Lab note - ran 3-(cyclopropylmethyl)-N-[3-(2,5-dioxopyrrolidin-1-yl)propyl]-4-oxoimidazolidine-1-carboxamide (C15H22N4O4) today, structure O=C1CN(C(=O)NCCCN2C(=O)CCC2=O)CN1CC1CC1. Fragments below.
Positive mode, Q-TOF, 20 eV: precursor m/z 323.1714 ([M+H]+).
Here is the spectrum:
84.081	18
87.056	3
140.071	16
141.103	79
183.078	47
212.104	26
240.098	100
